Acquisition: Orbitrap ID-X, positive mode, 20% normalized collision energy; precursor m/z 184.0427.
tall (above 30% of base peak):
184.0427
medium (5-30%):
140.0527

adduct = [M+H]+
formula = C8H9NO2S
neutral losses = CO2 (carbon dioxide) to 140.0527
smiles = c1(C2CC2)nc(C)c(C(=O)O)s1
name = 2-cyclopropyl-4-methyl-1,3-thiazole-5-carboxylic acid
